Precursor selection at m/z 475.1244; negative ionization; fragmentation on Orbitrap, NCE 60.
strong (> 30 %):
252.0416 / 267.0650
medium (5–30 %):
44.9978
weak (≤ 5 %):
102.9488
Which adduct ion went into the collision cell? [M+HCOO]-. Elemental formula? C22H22O9. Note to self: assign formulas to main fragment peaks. 267.0650 C16H11O4-; 252.0416 C15H8O4-; 44.9978 CHO2-. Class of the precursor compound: Isoflavonoid O-glycosides. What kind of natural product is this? Shikimates and Phenylpropanoids; Isoflavonoids; Isoflavones. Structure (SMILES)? COc1ccc(-c2coc3cc(OC4OC(CO)C(O)C(O)C4O)ccc3c2=O)cc1. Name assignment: Ononin.
